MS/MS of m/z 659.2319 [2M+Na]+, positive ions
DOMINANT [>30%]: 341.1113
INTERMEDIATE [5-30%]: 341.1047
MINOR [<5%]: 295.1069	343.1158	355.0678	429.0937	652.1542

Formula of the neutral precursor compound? C16H18N2O5
Instrument: Bruker timsTOF Pro 2
Which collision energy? 20 eV
